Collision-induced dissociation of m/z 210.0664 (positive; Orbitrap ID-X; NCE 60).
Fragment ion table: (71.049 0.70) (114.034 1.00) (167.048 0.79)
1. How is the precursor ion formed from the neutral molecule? [M+H-H2O]+
2. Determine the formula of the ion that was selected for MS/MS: C12H8N3O+
3. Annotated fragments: 167.048 C10H5N3+
4. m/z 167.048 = C10H5N3+
5. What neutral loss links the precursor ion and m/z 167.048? C2H3O
6. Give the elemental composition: C12H9N3O2
7. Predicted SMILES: Cc1cc(C(=O)O)nn1-c1cccc(C#N)c1
